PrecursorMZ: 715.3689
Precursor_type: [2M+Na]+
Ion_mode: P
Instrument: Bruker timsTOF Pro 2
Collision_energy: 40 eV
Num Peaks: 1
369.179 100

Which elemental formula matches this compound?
C19H26N2O4
Major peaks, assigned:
369.179 C19H26N2NaO4+
